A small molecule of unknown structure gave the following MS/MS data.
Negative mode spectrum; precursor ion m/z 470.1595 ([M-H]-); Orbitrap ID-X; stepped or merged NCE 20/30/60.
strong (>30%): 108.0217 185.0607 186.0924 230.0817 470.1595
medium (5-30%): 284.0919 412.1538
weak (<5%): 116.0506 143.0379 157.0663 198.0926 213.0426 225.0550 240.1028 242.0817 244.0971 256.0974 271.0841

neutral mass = 471.1682
formula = C28H25NO6
groups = carboxylic acid, ketone, benzene ring, indole
smiles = CC(C)C(=O)c1cn(CC(=O)COc2ccc(Oc3ccccc3)cc2)c2ccc(C(=O)O)cc12
